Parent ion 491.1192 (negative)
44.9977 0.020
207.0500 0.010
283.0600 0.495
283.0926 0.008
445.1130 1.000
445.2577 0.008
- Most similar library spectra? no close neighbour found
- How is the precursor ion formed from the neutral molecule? [M+HCOO]-
- Neutral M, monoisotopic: 446.1213
- Top-ranked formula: C22H22O10
- Main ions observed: 445.1130 C22H21O10-, 283.0600 C16H11O5-
- Chemical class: Flavonoids
- Top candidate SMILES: COc1c(OC2OC(CO)C(O)C(O)C2O)cc2oc(-c3ccccc3)cc(=O)c2c1O
- Annotated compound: Oroxylin 7-O-glucoside
- Which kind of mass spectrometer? Orbitrap ID-X
- CE: 15% (normalized)
